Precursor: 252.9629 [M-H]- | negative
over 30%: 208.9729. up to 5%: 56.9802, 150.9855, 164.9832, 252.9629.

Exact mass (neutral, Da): 253.9708. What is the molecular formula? C10H6O4S2. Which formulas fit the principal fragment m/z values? 208.9729 C9H5O2S2-. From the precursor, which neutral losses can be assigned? CO2 (carbon dioxide) to 208.9729. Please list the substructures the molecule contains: carboxylic acid, thiophene. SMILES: O=C(O)c1ccc(-c2ccc(C(=O)O)s2)s1. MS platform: Orbitrap ID-X. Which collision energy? NCE 15%.
